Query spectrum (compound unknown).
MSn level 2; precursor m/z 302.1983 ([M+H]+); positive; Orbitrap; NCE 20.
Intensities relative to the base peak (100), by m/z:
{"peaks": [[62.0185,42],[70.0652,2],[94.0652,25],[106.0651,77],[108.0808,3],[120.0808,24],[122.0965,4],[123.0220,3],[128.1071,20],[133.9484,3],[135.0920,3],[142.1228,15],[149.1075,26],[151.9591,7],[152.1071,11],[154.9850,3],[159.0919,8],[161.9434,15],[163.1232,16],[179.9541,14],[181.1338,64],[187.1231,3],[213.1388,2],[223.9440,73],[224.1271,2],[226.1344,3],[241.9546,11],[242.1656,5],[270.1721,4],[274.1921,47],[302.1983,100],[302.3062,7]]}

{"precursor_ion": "C16H24N5O+", "formula": "C16H23N5O", "smiles": "COC1CCN(Cc2cn(CCc3ccccn3)nn2)CC1"}
